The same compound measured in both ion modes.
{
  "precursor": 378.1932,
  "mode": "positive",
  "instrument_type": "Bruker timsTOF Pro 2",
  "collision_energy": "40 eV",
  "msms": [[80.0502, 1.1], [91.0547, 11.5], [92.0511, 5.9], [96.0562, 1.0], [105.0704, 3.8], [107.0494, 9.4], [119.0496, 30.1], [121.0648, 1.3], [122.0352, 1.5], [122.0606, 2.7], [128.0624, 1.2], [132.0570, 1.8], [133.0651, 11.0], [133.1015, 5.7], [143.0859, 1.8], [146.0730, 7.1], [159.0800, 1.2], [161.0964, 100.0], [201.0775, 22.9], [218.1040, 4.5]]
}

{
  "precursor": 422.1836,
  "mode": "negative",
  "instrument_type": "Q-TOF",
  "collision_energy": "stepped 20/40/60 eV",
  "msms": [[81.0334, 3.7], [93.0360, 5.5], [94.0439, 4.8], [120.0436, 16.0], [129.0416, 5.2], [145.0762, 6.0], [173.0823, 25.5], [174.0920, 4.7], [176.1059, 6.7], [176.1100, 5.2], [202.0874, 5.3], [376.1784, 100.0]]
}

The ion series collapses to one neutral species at 377.1859 from 378.1932 as [M+H]+; 377.1854 from 422.1836 as [M+HCOO]-.
1. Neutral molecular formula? C21H23N5O2
2. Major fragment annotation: from the [M+H]+ precursor, 201.0775 C10H9N4O+; 161.0964 C11H13O+; 133.0651 C9H9O+; 119.0496 C8H7O+; 91.0547 C7H7+
3. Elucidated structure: n1c(NC(=O)NC2CC(C)(C)Oc3ccccc32)ccn1Cc1ccncc1
